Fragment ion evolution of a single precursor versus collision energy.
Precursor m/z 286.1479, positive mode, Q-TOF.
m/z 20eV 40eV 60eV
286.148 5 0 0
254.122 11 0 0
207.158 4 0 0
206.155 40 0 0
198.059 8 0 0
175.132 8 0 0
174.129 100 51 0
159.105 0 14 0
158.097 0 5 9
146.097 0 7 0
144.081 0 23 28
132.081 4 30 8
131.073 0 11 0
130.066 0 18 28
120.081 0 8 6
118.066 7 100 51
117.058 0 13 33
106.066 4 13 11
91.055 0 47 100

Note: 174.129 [C12H16N+] is the top peak at low CE, replaced by 91.055 [C7H7+] once the energy is high.
adduct: [M+H]+
fragments: 254.122 C13H20NO2S+, 206.155 C13H20NO+, 174.129 C12H16N+, 159.105 C11H13N+, 144.081 C10H10N+, 132.081 C9H10N+, 131.073 C9H9N+, 130.066 C9H8N+
formula: C14H23NO3S
smiles: c1(CS(C)(=O)=O)ccccc1NCC(CCC)OC
